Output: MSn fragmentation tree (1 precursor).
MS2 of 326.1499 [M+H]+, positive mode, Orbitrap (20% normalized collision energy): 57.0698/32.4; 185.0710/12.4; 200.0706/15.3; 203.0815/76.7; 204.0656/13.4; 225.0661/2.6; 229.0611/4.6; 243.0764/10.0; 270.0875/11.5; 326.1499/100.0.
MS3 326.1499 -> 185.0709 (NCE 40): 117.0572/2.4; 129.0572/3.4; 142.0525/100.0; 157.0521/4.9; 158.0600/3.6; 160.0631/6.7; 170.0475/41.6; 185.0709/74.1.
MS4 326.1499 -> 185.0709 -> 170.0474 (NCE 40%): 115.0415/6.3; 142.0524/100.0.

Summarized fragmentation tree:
C18H20N3O3+ -(C7H11NO2)-> C11H9N2O+ -(CH3)-> C10H6N2O+
formula: C18H19N3O3
smiles: COc1ccc2nccc(C(=O)Nc3cc(C(C)(C)C)no3)c2c1
